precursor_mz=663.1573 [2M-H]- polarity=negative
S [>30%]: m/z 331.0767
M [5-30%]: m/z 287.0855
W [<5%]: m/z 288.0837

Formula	C16H16N2O4S
Instrument	Bruker timsTOF Pro 2
Collision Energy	20 eV
Ccs	234.8
